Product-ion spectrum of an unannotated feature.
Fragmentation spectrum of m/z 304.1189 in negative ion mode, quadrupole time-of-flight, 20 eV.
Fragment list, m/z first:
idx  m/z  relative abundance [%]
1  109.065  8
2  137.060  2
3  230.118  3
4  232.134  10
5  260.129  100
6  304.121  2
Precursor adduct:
[M-H]-
Annotated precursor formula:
C16H18NO5-
Annotate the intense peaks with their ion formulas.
260.129 C15H18NO3-; 232.134 C14H18NO2-; 109.065 C7H9O-
What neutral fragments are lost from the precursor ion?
CO2 (carbon dioxide) to 260.129
What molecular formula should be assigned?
C16H19NO5
Detected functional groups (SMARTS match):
carboxylic acid, amide, furan
Write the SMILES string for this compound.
O=C(O)C1c2ccoc2CCN1C(=O)C1OCC2CCCC21
